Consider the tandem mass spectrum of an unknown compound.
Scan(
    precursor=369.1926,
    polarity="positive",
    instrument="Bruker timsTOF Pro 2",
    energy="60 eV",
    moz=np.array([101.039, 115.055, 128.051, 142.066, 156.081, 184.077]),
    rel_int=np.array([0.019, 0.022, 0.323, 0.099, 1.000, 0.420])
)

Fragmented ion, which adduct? [M+H]+
MolecularFormula: C20H24N4O3
Candidate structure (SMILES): CNC(=O)C1CCCN1C(=O)CNC(=O)CCc1ccc2ccccc2n1
